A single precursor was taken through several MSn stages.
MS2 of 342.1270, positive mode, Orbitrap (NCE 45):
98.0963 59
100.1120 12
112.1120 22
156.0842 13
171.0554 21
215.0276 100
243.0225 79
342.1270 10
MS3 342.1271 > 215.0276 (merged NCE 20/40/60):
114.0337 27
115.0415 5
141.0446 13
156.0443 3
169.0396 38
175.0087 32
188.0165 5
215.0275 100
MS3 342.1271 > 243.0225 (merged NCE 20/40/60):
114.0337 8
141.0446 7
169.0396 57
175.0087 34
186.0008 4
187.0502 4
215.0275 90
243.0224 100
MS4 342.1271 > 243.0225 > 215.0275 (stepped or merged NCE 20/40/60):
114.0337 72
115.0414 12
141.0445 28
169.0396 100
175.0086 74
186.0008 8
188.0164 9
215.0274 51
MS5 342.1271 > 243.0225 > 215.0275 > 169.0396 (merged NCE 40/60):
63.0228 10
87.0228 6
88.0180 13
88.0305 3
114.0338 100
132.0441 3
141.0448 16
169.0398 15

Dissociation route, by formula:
C18H20N3O2S+ -(C7H13NO)-> C11H7N2OS+
C18H20N3O2S+ -(C6H13N)-> C12H7N2O2S+ -(CO)-> C11H7N2OS+ -(CH2S)-> C10H5N2O+
Precursor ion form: [M+H]+. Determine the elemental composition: C18H19N3O2S. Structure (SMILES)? CC1CCN(C(=O)CSc2ncnc3c2oc2ccccc23)CC1.
